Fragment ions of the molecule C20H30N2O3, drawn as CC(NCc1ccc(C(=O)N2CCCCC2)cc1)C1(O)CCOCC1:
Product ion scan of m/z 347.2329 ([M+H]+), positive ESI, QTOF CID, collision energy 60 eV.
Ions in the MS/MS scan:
84.082(72); 89.040(27); 90.047(70); 91.055(999); 105.071(40); 107.050(72); 118.042(63); 118.066(29); 129.071(26); 156.081(24); 160.077(25); 173.121(39); 174.129(264); 184.113(60); 187.100(31); 201.116(61); 202.123(64)
